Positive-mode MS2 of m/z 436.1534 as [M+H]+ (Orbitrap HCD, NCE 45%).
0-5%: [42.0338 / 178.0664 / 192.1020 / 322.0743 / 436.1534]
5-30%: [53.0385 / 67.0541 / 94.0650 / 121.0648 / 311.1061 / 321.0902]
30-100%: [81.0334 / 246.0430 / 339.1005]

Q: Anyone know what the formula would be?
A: C23H22ClN5O2
Q: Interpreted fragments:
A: 339.1005 C18H16ClN4O+, 94.0650 C6H8N+, 81.0334 C5H5O+
Q: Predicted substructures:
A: amide, benzene ring, piperidine, furan, pyrazole, aryl chloride
Q: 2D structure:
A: O=C(NCc1ccco1)C1CCCN(c2nccn3nc(-c4ccccc4Cl)cc23)C1
Q: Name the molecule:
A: 1-[2-(2-CHLOROPHENYL)PYRAZOLO[1,5-A]PYRAZIN-4-YL]-N-[(FURAN-2-YL)METHYL]PIPERIDINE-3-CARBOXAMIDE
